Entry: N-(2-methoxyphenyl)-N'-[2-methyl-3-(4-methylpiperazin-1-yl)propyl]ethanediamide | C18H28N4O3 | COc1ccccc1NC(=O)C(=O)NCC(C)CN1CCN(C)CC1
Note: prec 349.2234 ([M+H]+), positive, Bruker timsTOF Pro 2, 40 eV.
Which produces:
big peaks [30-100%]: 198.1610 [C10H20N3O+] | mid-size peaks [5-30%]: 141.1032 [C7H13N2O+]	249.1242 [C13H17N2O3+]	150.0558 [C8H8NO2+]	124.0765 [C7H10NO+]	196.1448 [C10H18N3O+]	207.0775 [C10H11N2O3+]	122.0608 [C7H8NO+]
CCS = 187.1
